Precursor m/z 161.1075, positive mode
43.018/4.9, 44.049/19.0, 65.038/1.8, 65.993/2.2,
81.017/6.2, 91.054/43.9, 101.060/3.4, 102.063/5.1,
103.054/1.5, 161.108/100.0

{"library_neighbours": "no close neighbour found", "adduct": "[M+H]+", "neutral_mass": "160.1000", "candidate_formulas": "C10H12N2 (+1.1 ppm)", "formula": "C10H12N2", "precursor_ion": "C10H13N2+", "smiles": "c1ccc(CC2=NCCN2)cc1", "instrument": "Orbitrap ID-X", "collision_energy": "merged NCE 20/60"}
